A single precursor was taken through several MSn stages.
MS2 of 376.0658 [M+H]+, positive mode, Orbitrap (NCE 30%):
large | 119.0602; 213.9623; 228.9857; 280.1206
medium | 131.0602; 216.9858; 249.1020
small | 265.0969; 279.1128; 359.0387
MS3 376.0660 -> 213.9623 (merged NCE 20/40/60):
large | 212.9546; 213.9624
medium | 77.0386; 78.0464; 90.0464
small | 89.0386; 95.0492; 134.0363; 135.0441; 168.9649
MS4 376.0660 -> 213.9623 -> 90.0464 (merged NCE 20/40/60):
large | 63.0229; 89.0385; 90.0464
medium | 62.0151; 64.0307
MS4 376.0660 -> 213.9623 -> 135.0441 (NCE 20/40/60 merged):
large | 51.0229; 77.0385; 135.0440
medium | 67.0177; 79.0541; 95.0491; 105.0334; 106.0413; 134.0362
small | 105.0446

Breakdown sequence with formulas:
C17H19BrN3O2+ -(C9H12N3)-> C8H7BrO2+ -(CHBrO2)-> C7H6+
C17H19BrN3O2+ -(C9H12N3)-> C8H7BrO2+ -(Br)-> C8H7O2+
FORMULA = C17H18BrN3O2
SMILES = COc1cc(Br)cc(CNCc2nc3ccccc3[nH]2)c1OC
